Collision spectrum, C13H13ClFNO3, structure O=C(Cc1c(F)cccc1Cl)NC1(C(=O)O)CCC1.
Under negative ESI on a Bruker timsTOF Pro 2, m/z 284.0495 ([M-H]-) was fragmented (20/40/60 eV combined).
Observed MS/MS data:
1) 114.0555 (100.0) (C5H8NO2-)
2) 166.0063 (10.5) (C8H5ClNO-)
3) 96.0447 (10.1) (C5H6NO-)
4) 86.0239 (9.5) (C3H4NO2-)
5) 284.0494 (7.5) (C13H12ClFNO3-)
6) 264.0430 (4.6) (C13H11ClNO3-)
7) 220.0535 (2.9) (C12H11ClNO-)
8) 168.9859 (2.8) (C8H3ClFO-)
Collision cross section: 165.9
